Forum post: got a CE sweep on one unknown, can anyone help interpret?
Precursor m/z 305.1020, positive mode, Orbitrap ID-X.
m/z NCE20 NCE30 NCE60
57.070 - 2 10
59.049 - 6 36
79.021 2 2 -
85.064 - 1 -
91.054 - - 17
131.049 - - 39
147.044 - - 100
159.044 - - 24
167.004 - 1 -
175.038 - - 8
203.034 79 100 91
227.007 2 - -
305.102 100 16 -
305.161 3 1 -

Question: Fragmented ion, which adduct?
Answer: [M+H]+
Question: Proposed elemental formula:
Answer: C16H16O6
Question: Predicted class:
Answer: Coumarins and derivatives
Question: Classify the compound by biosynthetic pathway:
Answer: Shikimates and Phenylpropanoids / Coumarins / Furocoumarins
Question: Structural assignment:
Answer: CC(C)(O)C(O)COc1c2ccoc2cc2oc(=O)ccc12
Question: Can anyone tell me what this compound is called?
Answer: Oxypeucedanin
